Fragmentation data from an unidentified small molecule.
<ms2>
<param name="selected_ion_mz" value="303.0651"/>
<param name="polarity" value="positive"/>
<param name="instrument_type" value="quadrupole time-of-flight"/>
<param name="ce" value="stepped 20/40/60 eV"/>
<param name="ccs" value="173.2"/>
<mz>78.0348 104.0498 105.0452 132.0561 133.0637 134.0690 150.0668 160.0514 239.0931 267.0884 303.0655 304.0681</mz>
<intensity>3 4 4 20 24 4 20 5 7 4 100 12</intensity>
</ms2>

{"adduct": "[M+H]+", "neutral_mass": "302.0571", "precursor_ion": "C14H12ClN4O2+", "fragments": "267.0884 C14H11N4O2+; 239.0931 C13H11N4O+; 160.0514 C8H6N3O+; 132.0561 C7H6N3+", "neutral_losses": "ClH (hydrogen chloride) to 267.0884", "formula": "C14H11ClN4O2", "rdbe": "11", "groups": "amide, phenol, benzene ring, pyridine, pyrazole, aryl chloride", "smiles": "Cc1[nH]nc2ncc(C(=O)Nc3cccc(Cl)c3O)cc12"}
